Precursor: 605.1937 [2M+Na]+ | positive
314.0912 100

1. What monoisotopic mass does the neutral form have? 291.1019
2. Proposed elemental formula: C14H14FN3O3
3. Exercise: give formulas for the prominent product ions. 314.0912 C14H14FN3NaO3+
4. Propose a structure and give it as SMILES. Cc1nc(C(=O)N2CC(O)CC2c2ccc(F)cc2)no1
5. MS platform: Bruker timsTOF Pro 2
6. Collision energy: 40 eV
7. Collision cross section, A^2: 222.2
